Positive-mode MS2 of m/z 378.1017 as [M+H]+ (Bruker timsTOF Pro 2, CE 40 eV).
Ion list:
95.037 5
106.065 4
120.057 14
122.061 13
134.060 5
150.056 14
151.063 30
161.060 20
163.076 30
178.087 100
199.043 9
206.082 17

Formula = C18H19NO6S
Name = N-(2,3-dihydro-1,4-benzodioxin-6-yl)-2-(4-methanesulfonylphenoxy)propanamide
Smiles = CC(Oc1ccc(S(C)(=O)=O)cc1)C(=O)Nc1ccc2c(c1)OCCO2
